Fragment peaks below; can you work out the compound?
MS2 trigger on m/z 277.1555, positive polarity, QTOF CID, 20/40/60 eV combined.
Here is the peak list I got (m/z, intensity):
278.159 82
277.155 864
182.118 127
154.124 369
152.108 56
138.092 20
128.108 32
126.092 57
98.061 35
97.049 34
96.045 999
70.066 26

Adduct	[M+H]+
Formula	C15H20N2O3
Smiles	CC(Oc1cccnc1)C(=O)N1CCOCC1C1CC1
